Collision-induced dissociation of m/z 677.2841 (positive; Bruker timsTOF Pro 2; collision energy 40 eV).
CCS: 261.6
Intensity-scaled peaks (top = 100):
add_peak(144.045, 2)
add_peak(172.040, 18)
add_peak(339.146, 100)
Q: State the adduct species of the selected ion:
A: [2M+H]+
Q: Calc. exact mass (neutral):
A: 338.1379
Q: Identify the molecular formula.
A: C18H18N4O3
Q: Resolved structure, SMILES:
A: Cc1noc(C2CCN(C(=O)c3cc4ccccc4c(=O)[nH]3)CC2)n1
